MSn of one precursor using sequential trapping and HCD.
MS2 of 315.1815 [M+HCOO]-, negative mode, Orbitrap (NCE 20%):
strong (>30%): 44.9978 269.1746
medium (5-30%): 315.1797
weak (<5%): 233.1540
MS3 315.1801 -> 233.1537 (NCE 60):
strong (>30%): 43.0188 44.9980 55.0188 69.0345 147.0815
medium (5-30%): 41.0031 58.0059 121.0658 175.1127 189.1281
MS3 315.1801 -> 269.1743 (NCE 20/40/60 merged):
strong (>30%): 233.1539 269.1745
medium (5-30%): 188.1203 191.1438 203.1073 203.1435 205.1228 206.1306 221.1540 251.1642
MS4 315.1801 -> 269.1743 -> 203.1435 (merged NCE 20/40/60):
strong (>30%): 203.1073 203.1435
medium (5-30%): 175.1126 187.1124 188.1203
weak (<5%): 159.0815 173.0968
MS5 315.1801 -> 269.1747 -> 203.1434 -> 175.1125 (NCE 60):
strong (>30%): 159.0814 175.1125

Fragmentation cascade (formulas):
C16H27O6- -(CH6O4)-> C15H21O2-
C16H27O6- -(CH2O2)-> C15H25O4- -(CH6O3)-> C14H19O- -(C2H4)-> C12H15O-
formula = C15H26O4
smiles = CC1(C)CCCC2(C)C1C(O)C=C(CO)C2(O)CO
name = 12-Hydroxy-6-epi-albrassitriol
main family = Trichocomaceae
